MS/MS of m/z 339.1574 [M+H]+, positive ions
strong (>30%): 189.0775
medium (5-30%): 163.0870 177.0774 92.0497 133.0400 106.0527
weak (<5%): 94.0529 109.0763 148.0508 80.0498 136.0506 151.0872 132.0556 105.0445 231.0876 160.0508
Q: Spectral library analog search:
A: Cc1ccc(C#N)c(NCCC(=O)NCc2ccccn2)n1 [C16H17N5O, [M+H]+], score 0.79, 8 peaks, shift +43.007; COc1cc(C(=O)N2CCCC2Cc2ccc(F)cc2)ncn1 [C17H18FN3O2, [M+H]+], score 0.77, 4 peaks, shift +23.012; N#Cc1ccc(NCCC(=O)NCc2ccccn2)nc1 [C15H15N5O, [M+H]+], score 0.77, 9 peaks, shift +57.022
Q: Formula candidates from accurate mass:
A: C12H21F3N6S (+0.2 ppm), C16H22F4O3 (-1.1 ppm), C17H18N6O2 (+3.0 ppm), C15H28Cl2N2O2 (-7.9 ppm), C18H23FO5 (-8.4 ppm); 54 CHNOPSFCl formulas within 10 ppm
Q: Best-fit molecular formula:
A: C17H18N6O2
Q: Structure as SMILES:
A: Cc1noc(-c2cccnc2NCCC(=O)NCc2ccncc2)n1
Q: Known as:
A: 3-{[3-(3-methyl-1,2,4-oxadiazol-5-yl)pyridin-2-yl]amino}-N-[(pyridin-4-yl)methyl]propanamide
Q: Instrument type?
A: Bruker timsTOF Pro 2
Q: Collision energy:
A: 40 eV
Q: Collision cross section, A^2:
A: 184.8
